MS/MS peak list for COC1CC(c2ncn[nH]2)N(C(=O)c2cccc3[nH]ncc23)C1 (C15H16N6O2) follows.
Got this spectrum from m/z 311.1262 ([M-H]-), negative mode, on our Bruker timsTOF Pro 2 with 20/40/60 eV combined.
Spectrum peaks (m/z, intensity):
large: 160.051 [C8H6N3O-]; 279.100 [C14H11N6O-]; 311.126 [C15H15N6O2-]. medium: 106.041 [C5H4N3-]; 117.045 [C7H5N2-]; 118.041 [C6H4N3-]; 133.052 [C6H5N4-]; 142.041 [C8H4N3-]; 161.047 [C7H5N4O-]. small: 108.057 [C5H6N3-]; 150.068 [C7H8N3O-]; 172.050 [C9H6N3O-].
CCS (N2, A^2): 186.6
